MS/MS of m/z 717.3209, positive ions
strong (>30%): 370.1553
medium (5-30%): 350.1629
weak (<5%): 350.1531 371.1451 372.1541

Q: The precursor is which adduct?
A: [2M+Na]+
Q: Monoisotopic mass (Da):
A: 347.1645
Q: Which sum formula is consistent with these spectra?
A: C18H22FN3O3
Q: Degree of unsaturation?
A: 9
Q: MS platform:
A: Bruker timsTOF Pro 2
Q: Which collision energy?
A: 60 eV
Q: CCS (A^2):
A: 255.4
